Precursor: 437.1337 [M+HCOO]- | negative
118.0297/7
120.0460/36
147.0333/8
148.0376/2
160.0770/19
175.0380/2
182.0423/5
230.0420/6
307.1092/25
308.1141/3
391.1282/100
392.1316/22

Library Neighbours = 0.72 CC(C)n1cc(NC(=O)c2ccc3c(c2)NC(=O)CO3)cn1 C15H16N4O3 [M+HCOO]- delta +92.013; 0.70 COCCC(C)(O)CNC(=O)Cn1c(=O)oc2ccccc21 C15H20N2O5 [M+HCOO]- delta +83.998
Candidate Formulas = C16H25ClN2O7 (+1.2 ppm), C20H19F3N2O3 (+1.8 ppm), C20H22ClF5 (+6.3 ppm), C10H23F2N6O6P (-7.6 ppm); 149 CHNOPSFCl formulas within 10 ppm
Formula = C20H19F3N2O3
Fragments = 391.1282 C20H18F3N2O3-; 307.1092 C18H15N2O3-; 120.0460 C7H6NO-
Neutral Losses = CH2O2 (formic acid from the adduct) to 391.1282
Rdbe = 11
Smiles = O=C(NCc1ccc(OCC(F)(F)F)cc1)c1cccc(N2CCCC2=O)c1
Name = 3-(2-oxopyrrolidin-1-yl)-N-{[4-(2,2,2-trifluoroethoxy)phenyl]methyl}benzamide
Instrument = Bruker timsTOF Pro 2
Collision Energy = 40 eV
Ccs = 208.0
